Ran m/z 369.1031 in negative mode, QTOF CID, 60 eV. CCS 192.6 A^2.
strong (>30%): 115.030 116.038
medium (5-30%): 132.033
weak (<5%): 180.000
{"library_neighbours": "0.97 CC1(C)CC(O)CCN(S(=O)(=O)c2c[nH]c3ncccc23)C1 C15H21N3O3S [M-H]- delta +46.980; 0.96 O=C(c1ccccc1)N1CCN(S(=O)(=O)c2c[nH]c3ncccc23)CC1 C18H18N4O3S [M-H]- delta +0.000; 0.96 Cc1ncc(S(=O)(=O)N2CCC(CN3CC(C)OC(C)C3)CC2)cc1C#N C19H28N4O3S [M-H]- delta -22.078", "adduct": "[M-H]-", "candidate_formulas": "C18H18N4O3S (+1.1 ppm), C16H25Cl2FO4 (-2.7 ppm), C12H23ClN4O5S (+7.0 ppm); 124 CHNOPSFCl formulas within 10 ppm", "formula": "C18H18N4O3S", "fragments": "115.030 C7H3N2-", "smiles": "O=C1CC(c2ccccc2)N(S(=O)(=O)c2c[nH]c3ncccc23)CCN1"}
